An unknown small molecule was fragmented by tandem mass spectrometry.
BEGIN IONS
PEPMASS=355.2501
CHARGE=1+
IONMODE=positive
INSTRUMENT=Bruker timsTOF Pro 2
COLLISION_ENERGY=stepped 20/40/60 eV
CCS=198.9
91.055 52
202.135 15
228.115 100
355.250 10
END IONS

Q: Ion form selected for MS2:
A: [M+H]+
Q: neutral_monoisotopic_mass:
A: 354.2420
Q: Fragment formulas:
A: 228.115 C13H14N3O+, 202.135 C12H16N3+, 91.055 C7H7+
Q: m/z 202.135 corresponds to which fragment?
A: C12H16N3+
Q: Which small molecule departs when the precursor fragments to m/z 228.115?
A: C8H17N
Q: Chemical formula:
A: C21H30N4O
Q: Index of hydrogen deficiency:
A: 9
Q: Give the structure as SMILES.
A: c1(CCNC(=O)NC2CCC(CC)CC2)nccn1Cc1ccccc1
